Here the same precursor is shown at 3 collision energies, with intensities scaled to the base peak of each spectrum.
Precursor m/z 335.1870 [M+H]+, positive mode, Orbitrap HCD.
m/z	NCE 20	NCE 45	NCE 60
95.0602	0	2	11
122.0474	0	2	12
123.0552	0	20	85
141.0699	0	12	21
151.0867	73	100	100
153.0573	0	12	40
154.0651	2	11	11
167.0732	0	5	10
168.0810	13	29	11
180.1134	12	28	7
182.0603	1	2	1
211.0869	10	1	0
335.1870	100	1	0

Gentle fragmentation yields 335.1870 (C20H23N4O+) as the main ion, while stronger fragmentation makes 151.0867 (C8H11N2O+) the main ion.
Major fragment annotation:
180.1134 C9H14N3O+, 168.0810 C12H10N+, 154.0651 C11H8N+, 153.0573 C11H7N+, 151.0867 C8H11N2O+, 141.0699 C11H9+, 123.0552 C6H7N2O+, 122.0474 C6H6N2O+
Formula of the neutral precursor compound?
C20H22N4O
What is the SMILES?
CCn1nc(C)c(C(=O)N2CC=C(c3ccc(C#N)cc3)CC2)c1C
